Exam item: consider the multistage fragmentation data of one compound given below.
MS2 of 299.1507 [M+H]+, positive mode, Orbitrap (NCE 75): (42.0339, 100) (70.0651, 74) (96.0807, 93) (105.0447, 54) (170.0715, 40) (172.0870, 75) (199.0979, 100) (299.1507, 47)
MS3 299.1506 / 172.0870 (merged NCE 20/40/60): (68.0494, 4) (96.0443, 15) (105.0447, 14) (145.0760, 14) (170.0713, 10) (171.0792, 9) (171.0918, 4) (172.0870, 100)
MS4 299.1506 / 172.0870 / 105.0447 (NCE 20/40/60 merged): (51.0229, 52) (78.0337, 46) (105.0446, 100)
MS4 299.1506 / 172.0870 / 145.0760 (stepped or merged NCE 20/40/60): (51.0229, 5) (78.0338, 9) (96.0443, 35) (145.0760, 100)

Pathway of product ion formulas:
C16H19N4O2+, minus C6H9NO2 gives C10H10N3+, minus C4H5N gives C6H5N2+
C16H19N4O2+, minus C6H9NO2 gives C10H10N3+, minus CHN gives C9H9N2+
{"formula": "C16H18N4O2", "smiles": "Cc1cc(N2CC3COCC(C2)O3)nc(-c2cccnc2)n1"}
